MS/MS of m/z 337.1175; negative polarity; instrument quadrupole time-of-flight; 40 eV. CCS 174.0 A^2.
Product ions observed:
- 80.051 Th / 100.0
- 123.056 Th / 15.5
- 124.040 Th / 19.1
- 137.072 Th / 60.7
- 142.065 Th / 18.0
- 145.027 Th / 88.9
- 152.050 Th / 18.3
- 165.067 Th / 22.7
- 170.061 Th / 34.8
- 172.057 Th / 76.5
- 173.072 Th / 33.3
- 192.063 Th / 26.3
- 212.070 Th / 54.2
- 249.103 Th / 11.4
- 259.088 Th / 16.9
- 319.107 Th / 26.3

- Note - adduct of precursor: [M-H]-
- Determine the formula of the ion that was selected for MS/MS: C17H16F3N2O2-
- Which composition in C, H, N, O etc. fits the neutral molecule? C17H17F3N2O2
- What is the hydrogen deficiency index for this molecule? 9
- Any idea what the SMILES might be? Cc1cc[nH]c1C(=O)N1CC(O)CC1c1ccccc1C(F)(F)F
